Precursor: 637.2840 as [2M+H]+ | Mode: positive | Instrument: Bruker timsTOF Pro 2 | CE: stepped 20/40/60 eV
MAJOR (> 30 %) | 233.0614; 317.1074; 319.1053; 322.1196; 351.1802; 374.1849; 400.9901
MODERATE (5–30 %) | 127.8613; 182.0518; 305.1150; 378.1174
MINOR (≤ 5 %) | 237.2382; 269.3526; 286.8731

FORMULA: C17H19FN2O3
SMILES: CCOc1nc(C(=O)NC2(c3ccc(F)cc3)CCCC2)co1
